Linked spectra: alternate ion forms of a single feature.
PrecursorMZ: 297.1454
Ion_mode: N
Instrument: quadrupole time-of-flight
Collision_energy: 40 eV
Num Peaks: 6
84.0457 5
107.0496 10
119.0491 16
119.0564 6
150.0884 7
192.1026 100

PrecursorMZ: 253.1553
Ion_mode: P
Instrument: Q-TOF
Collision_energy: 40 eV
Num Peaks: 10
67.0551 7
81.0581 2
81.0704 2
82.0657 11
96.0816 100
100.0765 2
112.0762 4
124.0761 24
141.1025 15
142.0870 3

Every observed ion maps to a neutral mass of 252.1472 from 297.1454 as [M+HCOO]-, 252.1480 from 253.1553 as [M+H]+.
FORMULA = C13H20N2O3
FRAGMENTS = from the [M+H]+ precursor, 141.1025 C7H13N2O+; 124.0761 C7H10NO+; 96.0816 C6H10N+; 82.0657 C5H8N+; 67.0551 C5H7+
SMILES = NC(=O)CC1(O)CCCN(C(=O)C2CC=CC2)C1
